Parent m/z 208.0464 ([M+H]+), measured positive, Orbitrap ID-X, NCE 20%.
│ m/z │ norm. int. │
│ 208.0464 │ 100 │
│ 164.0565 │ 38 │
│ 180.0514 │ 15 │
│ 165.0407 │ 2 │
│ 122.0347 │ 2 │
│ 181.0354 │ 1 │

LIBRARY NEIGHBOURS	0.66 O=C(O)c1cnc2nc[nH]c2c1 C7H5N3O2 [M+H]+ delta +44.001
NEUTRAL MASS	207.0392
FORMULA	C7H5N5O3
FRAGMENTS	180.0514 C6H6N5O2+; 164.0565 C6H6N5O+
CLASS	Pteridines and derivatives
GROUPS	carboxylic acid, pyrimidine
SMILES	Nc1nc(=O)c2nc(C(=O)O)cnc2[nH]1
NAME	pterin-6-carboxylic acid
REPORTED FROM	Capsicum annuum
